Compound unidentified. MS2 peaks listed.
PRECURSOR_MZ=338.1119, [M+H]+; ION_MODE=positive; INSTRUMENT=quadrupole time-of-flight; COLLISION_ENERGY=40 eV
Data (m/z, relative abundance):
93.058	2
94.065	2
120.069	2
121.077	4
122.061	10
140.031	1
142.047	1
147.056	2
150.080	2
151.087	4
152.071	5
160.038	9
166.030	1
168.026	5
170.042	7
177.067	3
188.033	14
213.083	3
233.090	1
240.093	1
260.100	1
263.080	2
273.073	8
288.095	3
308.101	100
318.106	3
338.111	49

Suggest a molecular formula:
C16H14F3N3O2
Any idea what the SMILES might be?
Cc1ncc(C(F)(F)F)cc1C(=O)Nc1cnc2c(c1)COCC2
